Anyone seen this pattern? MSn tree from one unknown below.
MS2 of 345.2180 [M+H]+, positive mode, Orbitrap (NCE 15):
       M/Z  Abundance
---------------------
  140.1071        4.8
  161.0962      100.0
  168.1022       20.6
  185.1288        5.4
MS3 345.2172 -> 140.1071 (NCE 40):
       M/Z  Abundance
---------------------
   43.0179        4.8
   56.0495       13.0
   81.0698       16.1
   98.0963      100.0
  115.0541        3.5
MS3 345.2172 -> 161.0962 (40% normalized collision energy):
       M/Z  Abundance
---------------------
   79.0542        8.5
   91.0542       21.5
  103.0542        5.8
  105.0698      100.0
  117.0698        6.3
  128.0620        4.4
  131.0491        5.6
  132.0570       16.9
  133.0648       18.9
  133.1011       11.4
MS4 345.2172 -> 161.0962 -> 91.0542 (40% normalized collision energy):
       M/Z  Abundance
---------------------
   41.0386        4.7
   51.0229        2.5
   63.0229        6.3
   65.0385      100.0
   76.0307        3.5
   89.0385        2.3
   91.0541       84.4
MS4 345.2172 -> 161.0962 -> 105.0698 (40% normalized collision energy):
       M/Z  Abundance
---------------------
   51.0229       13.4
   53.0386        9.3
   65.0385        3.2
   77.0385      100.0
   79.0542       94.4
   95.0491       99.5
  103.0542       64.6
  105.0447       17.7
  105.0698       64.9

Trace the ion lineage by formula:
C20H29N2O3+ -(C12H15NO2)-> C8H14NO+
C20H29N2O3+ -(C9H16N2O2)-> C11H13O+ -(C4H6O)-> C7H7+
C20H29N2O3+ -(C9H16N2O2)-> C11H13O+ -(C3H4O)-> C8H9+
{"formula": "C20H28N2O3", "smiles": "c1ccc2c(c1CC)OCCC2NC(=O)C1(NC(C)=O)CCCCC1"}
